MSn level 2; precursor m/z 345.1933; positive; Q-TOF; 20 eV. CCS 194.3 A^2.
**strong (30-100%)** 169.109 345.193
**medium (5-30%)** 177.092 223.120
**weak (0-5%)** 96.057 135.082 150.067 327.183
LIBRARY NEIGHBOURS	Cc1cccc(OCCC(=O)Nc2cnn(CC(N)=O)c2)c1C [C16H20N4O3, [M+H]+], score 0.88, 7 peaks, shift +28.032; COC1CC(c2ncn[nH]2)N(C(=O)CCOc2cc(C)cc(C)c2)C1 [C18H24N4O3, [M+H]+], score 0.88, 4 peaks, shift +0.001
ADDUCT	[M+H]+
CANDIDATE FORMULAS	C9H26FN8O3P (+3.1 ppm), C9H29N8O2PS (-3.4 ppm), C18H24N4O3 (+3.4 ppm), C15H28ClF3N2O (+5.2 ppm), C12H29ClN4O5 (+9.8 ppm); 42 CHNOPSFCl formulas within 10 ppm
FORMULA	C18H24N4O3
FRAGMENTS	223.120 C10H15N4O2+; 177.092 C11H13O2+; 169.109 C7H13N4O+; 135.082 C9H11O+
SMILES	Cc1cc(C)cc(OCCC(=O)Nc2cnn(CC(=O)N(C)C)c2)c1
